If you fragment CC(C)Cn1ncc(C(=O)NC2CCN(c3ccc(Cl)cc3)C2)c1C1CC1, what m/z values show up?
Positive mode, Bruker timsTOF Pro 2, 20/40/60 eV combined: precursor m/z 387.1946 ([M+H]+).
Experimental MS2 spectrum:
```text
80.0501	107
107.0609	286
135.0564	188
163.1238	183
191.1185	1000
387.1952	305
```
CCS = 201.5
